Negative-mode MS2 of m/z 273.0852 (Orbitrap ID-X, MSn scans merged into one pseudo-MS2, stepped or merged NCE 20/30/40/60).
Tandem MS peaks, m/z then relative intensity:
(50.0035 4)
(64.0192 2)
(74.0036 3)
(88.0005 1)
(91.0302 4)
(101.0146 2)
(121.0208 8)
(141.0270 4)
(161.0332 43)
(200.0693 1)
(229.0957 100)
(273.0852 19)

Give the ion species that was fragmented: [M-H]-
Which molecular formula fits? C12H13F3N2O2
2D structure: C(F)(F)(F)c1cccnc1N1CC(C)C(C(=O)O)C1
